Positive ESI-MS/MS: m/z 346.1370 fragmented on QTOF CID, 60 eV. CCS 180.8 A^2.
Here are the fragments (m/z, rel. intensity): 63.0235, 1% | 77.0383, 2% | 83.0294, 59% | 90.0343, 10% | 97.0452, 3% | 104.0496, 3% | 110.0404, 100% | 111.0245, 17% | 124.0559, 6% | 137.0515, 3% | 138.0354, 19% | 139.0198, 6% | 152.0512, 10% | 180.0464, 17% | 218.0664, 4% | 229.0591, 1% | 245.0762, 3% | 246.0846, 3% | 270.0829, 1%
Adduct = [M+H]+
Neutral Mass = 345.1289
Precursor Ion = C18H18F2N3O2+
Fragments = 180.0464 C9H7FNO2+, 138.0354 C7H5FNO+, 124.0559 C7H7FN+, 110.0404 C6H5FN+, 90.0343 C6H4N+
Formula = C18H17F2N3O2
Rdbe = 11
Groups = amide; aniline nitrogen; benzene ring; aryl fluoride
Smiles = CC(=O)Nc1ccc(F)c(C(=O)Nc2ccc(F)cc2NC2CC2)c1
Name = N-[2-(cyclopropylamino)-4-fluorophenyl]-5-acetamido-2-fluorobenzamide
